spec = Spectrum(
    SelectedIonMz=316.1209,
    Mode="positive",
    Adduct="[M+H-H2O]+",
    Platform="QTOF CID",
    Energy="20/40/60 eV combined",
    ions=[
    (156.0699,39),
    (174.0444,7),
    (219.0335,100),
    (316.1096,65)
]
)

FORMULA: C17H20ClN3O2
NAME: {1-[1-(2-chlorophenyl)-5-methyl-1H-pyrazole-3-carbonyl]-2-methylpyrrolidin-2-yl}methanol
SMILES: Cc1cc(C(=O)N2CCCC2(C)CO)nn1-c1ccccc1Cl
